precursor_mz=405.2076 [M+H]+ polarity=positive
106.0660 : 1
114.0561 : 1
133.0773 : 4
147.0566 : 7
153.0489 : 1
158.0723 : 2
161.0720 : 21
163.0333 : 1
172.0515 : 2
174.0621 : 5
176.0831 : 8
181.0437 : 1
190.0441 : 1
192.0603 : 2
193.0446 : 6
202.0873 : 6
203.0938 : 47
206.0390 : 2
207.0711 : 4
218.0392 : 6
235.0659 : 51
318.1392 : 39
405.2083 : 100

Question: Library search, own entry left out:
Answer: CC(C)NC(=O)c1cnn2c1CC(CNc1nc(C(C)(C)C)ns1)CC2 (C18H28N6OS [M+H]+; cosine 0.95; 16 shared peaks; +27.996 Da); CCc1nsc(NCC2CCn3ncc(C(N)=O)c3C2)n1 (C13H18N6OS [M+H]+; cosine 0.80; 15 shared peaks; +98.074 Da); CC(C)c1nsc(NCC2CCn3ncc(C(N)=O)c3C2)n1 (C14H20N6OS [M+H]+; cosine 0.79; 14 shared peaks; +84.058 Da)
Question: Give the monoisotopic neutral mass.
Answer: 404.1994
Question: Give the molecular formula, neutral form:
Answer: C19H28N6O2S
Question: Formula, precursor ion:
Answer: C19H29N6O2S+
Question: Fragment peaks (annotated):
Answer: 318.1392 C15H20N5OS+, 203.0938 C10H11N4O+, 161.0720 C9H9N2O+
Question: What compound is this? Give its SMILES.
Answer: O=C(c1cnn2c1CC(CNc1nc(C(C)(C)C)ns1)CC2)N1CCOCC1
Question: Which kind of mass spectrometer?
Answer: Bruker timsTOF Pro 2
Question: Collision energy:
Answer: 20/40/60 eV combined
Question: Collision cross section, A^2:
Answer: 196.1
